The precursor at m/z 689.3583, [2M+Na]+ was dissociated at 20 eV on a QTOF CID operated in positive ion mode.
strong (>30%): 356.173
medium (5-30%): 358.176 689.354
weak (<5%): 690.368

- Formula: C21H23N3O
- Looking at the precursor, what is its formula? C42H46N6NaO2+
- Assigned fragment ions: 356.173 C21H23N3NaO+
